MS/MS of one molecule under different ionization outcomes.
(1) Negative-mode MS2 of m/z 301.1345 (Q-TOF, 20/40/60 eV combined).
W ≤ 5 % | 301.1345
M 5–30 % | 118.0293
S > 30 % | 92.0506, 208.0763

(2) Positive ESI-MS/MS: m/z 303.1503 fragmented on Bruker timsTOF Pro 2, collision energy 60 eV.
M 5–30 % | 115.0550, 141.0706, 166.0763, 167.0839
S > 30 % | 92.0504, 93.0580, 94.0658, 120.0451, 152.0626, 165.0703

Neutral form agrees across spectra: 302.1418 from 301.1345 as [M-H]-, 302.1430 from 303.1503 as [M+H]+.
Elemental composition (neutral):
C20H18N2O
Assign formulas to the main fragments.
from the [M+H]+ precursor, 165.0703 C13H9+; 152.0626 C12H8+; 120.0451 C7H6NO+; 94.0658 C6H8N+; 93.0580 C6H7N+
Any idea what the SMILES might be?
c1ccc(C2CC2NC(=O)Cc2ccncc2)c2ccccc12
